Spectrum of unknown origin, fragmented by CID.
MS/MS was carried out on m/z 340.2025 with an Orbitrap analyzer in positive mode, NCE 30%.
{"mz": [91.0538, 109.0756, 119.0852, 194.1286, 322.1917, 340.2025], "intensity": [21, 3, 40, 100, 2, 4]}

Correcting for [M+H]+, the parent compound comes out at 340.2025 - 1.0073 = 339.1952 Da.
Mass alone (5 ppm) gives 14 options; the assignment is C20H25N3O2, error +1.6 ppm, RDBE 10.
With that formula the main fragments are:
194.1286 C10H16N3O+, loss of C10H10O
119.0852 C9H11+, loss of C11H15N3O2
109.0756 C6H9N2+, loss of C14H17NO2
91.0538 C7H7+, loss of C13H19N3O2; benzyl/tropylium
Substructures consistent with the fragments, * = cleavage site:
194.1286 *N1CCC(c2nnc(C3CC3)o2)CC1
119.0852 *C(CC)c1ccccc1
91.0538 *C(*)c1ccccc1
Final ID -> CCC(C(=O)N1CCC(c2nnc(C3CC3)o2)CC1)c1ccccc1 | C20H25N3O2
